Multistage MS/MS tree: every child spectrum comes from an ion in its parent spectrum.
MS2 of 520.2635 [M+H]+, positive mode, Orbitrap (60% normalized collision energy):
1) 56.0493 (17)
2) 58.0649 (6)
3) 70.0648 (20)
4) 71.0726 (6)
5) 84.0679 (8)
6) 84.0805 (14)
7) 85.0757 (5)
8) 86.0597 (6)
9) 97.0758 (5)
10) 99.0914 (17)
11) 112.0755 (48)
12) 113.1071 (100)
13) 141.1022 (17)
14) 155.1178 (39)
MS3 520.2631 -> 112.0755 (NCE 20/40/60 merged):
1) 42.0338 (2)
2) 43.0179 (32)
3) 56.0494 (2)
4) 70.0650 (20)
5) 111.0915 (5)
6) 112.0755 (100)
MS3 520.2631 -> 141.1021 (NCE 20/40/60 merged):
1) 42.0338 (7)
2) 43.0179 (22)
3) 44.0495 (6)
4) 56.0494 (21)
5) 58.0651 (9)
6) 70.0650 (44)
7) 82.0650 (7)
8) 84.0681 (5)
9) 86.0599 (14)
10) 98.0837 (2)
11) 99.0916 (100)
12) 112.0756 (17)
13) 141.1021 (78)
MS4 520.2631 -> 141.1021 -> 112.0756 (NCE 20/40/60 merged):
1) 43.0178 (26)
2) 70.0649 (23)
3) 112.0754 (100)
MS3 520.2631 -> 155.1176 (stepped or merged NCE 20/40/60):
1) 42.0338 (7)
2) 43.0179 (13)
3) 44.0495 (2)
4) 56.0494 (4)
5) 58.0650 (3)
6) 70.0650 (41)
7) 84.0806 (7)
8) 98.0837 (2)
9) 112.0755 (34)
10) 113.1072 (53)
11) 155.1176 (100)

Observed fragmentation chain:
C25H33F3N7O2+ -(C19H23F3N6O)-> C6H10NO+
C25H33F3N7O2+ -(C18H20F3N5O)-> C7H13N2O+ -(CH3N)-> C6H10NO+
C25H33F3N7O2+ -(C17H18F3N5O)-> C8H15N2O+
Write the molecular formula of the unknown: C25H32F3N7O2
Please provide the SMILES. CC(=O)N1CCN(CCOc2ccc(C3CCN(C4=Nn5c(nnc5C(F)(F)F)CC4)CC3)cc2)CC1
